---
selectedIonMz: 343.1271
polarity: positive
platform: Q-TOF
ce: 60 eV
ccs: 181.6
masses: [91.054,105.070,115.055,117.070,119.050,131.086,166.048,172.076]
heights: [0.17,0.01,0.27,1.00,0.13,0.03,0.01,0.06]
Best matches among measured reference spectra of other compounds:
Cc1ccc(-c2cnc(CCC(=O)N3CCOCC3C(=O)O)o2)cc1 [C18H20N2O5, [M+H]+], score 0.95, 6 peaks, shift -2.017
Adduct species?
[M+H]+
Formulas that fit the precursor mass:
C16H17F3N2O3 (+2.0 ppm), C16H20F2N2O2S (-4.5 ppm), C24H19Cl (+6.7 ppm); 78 CHNOPSFCl formulas within 10 ppm
What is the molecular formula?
C16H17F3N2O3
If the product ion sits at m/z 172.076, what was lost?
C5H8F3NO2
Any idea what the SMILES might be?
Cc1ccc(-c2cnc(CCC(=O)NCC(O)C(F)(F)F)o2)cc1
